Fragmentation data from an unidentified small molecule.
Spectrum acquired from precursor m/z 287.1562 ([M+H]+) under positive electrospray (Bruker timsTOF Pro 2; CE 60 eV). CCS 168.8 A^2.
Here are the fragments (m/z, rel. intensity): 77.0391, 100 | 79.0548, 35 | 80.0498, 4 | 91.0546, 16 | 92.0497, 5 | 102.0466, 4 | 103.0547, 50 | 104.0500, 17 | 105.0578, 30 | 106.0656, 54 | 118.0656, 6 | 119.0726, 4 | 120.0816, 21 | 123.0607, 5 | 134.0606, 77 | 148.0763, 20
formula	C17H19FN2O
smiles	c1ccc(F)cc1CCNC(=O)c1ccc(N(C)C)cc1
